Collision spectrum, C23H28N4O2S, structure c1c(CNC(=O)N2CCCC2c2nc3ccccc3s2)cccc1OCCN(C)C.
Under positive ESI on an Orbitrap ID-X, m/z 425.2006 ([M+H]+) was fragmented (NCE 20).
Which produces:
>30%	205.0796 [C11H13N2S+] 221.1287 [C12H17N2O2+]
5-30%	70.0650 [C4H8N+] 136.0216 [C7H6NS+] 231.0590 [C12H11N2OS+] 425.2009 [C23H29N4O2S+]
<5%	178.1228 [C11H16NO+]
